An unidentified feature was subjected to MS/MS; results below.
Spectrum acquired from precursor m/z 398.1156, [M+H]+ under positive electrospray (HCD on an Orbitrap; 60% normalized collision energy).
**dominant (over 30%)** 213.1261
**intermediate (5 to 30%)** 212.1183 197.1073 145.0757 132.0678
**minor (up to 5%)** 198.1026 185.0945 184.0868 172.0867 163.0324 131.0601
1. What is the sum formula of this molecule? C20H19N3O4S
2. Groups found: aniline nitrogen; sulfonamide; benzene ring; imidazole
3. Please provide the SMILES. O=S(=O)(Nc1ccccc1-c1cn2c(n1)CCCC2)c1ccc2c(c1)OCO2
